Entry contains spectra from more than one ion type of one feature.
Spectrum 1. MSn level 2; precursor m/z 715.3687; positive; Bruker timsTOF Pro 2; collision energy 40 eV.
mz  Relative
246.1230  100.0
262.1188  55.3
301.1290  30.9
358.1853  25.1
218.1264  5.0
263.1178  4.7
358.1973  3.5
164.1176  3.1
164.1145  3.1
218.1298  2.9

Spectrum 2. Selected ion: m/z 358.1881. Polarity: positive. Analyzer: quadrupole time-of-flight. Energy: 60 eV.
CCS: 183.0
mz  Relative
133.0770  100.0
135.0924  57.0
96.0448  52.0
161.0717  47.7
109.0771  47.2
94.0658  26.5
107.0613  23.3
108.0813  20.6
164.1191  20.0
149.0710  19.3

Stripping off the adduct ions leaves 357.1807 from 715.3687 as [2M+H]+, 357.1808 from 358.1881 as [M+H]+.
Determine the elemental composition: C18H23N5O3. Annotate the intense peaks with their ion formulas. from the [2M+H]+ precursor, 301.1290 C15H17N4O3+, 262.1188 C13H16N3O3+, 246.1230 C13H16N3O2+, 164.1176 C9H14N3+. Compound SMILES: Cc1cc(CNC(=O)C2CC(=O)N(C3CC3)C2c2cnn(C)c2C)on1.
